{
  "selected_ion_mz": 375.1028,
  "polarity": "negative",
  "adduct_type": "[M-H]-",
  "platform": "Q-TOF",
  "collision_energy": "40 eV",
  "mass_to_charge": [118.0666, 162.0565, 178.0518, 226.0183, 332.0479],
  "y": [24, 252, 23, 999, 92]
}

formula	C18H20N2O5S
fragments	332.0479 C15H12N2O5S-; 226.0183 C9H8NO4S-; 162.0565 C9H8NO2-
smiles	CC(C)Oc1ccc(NS(=O)(=O)c2ccc(N3CCOC3=O)cc2)cc1
